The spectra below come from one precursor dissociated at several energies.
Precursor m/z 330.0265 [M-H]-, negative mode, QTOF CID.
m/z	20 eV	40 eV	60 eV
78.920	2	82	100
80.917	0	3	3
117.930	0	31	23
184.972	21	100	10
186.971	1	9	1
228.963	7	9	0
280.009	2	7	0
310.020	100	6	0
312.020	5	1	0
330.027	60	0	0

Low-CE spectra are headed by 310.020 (C12H13BrN3O2-); high-CE spectra are headed by 78.920 (Br-).
Question: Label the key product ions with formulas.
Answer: 310.020 C12H13BrN3O2-; 184.972 C6H6BrN2-; 78.920 Br-
Question: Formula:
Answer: C12H15BrFN3O2
Question: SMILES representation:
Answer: C1(c2n[nH]c(C(=O)N3CC(F)CC3CO)c2Br)CC1
